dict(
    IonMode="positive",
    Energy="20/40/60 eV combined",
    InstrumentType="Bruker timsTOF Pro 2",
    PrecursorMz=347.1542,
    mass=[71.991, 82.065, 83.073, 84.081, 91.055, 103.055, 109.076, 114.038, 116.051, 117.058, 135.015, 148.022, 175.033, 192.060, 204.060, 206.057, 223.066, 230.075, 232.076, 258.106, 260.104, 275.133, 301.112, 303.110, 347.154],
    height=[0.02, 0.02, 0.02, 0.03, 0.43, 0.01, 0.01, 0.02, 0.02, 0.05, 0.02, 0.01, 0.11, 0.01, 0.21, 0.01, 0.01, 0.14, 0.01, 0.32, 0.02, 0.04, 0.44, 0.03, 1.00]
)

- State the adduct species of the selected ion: [M+H]+
- Neutral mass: 346.1463
- What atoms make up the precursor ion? C17H23N4O2S+
- Which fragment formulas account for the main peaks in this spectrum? 301.112 C15H17N4OS+; 258.106 C14H16N3S+; 230.075 C12H12N3S+; 204.060 C10H10N3S+; 91.055 C7H7+
- Formula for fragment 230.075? C12H12N3S+
- In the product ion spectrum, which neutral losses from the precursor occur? C2H6O (ethanol) to 301.112
- Are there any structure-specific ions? 91.055 = benzyl/tropylium; 84.081 = tetrahydropyridinium (piperidine type)
- What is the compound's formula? C17H22N4O2S
- IHD? 9
- Which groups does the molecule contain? aniline nitrogen; carbamate; benzene ring; piperidine
- Structure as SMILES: CCOC(=O)NC1CCCN(c2nnc(Cc3ccccc3)s2)C1
